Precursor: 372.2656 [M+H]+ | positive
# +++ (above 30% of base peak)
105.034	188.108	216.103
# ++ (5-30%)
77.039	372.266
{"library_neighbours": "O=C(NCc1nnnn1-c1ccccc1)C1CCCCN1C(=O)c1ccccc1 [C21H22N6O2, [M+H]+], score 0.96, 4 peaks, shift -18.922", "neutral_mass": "371.2573", "formula": "C22H33N3O2", "precursor_ion": "C22H34N3O2+", "fragments": "216.103 C13H14NO2+; 188.108 C12H14NO+; 105.034 C7H5O+; 77.039 C6H5+", "diagnostic_ions": "105.034 = benzoyl; 77.039 = phenyl", "groups": "amide, tertiary amine, benzene ring, piperidine", "smiles": "CN(C)CCC1CCN(C(=O)C2CCCCN2C(=O)c2ccccc2)CC1", "name": "{2-[1-(1-benzoylpiperidine-2-carbonyl)piperidin-4-yl]ethyl}dimethylamine", "instrument": "Bruker timsTOF Pro 2", "collision_energy": "stepped 20/40/60 eV", "ccs": "186.2"}
